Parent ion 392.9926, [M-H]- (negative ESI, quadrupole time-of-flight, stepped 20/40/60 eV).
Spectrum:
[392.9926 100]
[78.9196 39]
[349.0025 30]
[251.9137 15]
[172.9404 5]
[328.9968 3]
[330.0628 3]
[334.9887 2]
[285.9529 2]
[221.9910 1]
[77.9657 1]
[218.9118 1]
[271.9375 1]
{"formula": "C13H16BrFN2O4S", "name": "2-[4-(5-bromo-2-fluorobenzenesulfonamido)piperidin-1-yl]acetic acid", "smiles": "c1(S(=O)(=O)NC2CCN(CC(=O)O)CC2)cc(Br)ccc1F"}
